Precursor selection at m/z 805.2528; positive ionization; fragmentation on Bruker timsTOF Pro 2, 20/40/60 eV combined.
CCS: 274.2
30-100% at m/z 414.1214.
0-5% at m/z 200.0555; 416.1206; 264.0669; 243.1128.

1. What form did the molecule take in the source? [2M+Na]+
2. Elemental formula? C17H21N5O4S
3. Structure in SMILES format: COc1ccc(S(=O)(=O)NC(c2nc(-c3ccn(C)n3)no2)C(C)C)cc1
